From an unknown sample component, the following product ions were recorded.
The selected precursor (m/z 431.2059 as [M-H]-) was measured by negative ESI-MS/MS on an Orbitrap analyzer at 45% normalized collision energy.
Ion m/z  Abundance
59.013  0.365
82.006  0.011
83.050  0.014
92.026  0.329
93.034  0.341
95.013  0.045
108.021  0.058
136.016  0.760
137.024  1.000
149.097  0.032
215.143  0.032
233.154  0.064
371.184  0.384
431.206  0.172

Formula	C24H32O7
Class	Benzenoids > Benzene and substituted derivatives > Benzoic acids and derivatives
Groups	ester; phenol; alcohol; benzene ring; epoxide
Smiles	CC12CC(OC(=O)c3ccc(O)cc3)C3C(C)(CC1O2)C(OC(C)=O)CC3(O)C(C)C
